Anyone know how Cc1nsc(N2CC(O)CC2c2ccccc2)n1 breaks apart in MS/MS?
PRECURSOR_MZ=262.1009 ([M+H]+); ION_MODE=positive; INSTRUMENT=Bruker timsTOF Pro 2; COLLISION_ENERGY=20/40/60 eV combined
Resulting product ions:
strong (>30%): 128.0625 129.0704 158.0390 262.1018
medium (5-30%): 116.0284 127.0549 144.0814 244.0910
